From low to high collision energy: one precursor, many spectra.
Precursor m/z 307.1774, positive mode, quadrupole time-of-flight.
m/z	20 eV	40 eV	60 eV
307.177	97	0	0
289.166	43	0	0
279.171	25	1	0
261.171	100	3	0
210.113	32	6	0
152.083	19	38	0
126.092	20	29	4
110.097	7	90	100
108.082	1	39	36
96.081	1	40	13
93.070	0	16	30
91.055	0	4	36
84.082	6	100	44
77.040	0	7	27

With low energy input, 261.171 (C14H21N4O+) is the prominent product ion; with high energy input, 110.097 (C7H12N+) is.
Q: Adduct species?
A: [M+H]+
Q: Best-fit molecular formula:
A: C15H22N4O3
Q: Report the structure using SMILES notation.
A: CCc1c(C(=O)N2CCC3(C(=O)O)CCCC23)nnn1CC
Q: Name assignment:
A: rac-(3aR,6aS)-1-(1,5-diethyl-1H-1,2,3-triazole-4-carbonyl)-octahydrocyclopenta[b]pyrrole-3a-carboxylic acid
